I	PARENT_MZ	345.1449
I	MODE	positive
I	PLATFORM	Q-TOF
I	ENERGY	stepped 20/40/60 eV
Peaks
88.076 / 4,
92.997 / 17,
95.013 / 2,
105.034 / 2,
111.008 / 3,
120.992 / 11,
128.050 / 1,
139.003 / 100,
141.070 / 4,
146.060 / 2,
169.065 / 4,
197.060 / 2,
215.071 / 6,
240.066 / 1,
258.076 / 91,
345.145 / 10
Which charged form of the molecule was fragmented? [M+H]+. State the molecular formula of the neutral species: C18H20N2O5. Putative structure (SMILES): O=C(O)c1coc(C(=O)NCC(c2ccccc2)N2CCOCC2)c1.
